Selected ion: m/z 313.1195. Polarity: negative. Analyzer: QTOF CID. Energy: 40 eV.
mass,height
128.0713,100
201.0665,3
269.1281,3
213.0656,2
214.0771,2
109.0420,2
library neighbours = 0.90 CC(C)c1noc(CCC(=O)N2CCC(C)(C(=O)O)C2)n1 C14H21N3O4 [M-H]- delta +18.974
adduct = [M-H]-
candidate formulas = C17H18N2O4 (+0.4 ppm), C13H22F3O3P (+2.9 ppm), C13H25F2O2PS (-4.2 ppm), C9H23ClN6O2S (-7.6 ppm); 50 CHNOPSFCl formulas within 10 ppm
formula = C17H18N2O4
fragments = 201.0665 C11H9N2O2-, 128.0713 C6H10NO2-
smiles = CC1(C(=O)O)CCN(C(=O)Cc2coc(-c3ccccc3)n2)C1
